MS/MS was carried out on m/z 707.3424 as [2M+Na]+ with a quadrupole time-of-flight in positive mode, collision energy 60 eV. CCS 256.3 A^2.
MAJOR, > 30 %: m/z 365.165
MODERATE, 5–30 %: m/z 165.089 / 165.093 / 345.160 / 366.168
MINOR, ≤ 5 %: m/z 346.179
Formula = C17H24F2N2O3
Fragments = 365.165 C17H24F2N2NaO3+
Smiles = COc1ccc(C(C)NC(=O)N2CCC(F)(F)CC2C)c(OC)c1
